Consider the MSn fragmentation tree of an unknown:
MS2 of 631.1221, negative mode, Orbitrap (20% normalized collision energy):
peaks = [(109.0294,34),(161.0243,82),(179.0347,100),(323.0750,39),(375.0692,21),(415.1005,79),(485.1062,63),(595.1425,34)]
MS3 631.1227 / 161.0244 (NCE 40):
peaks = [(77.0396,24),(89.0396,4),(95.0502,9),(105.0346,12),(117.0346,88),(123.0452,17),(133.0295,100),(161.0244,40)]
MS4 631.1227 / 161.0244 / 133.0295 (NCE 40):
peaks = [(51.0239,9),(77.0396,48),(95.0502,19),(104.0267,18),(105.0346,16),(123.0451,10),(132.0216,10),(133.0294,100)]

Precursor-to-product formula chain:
C30H28ClO13-, minus C21H23ClO10 gives C9H5O3-, minus CO gives C8H5O2-
Which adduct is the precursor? [M+Cl]-. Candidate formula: C30H28O13. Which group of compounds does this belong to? Lipids and lipid-like molecules / Saccharolipids. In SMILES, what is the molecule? O=C1C=CC(O)(C=CC(=O)OCC2OC(Oc3ccc(O)cc3)C(O)C(OC(=O)C=CC3(O)C=CC(=O)C=C3)C2O)C=C1.
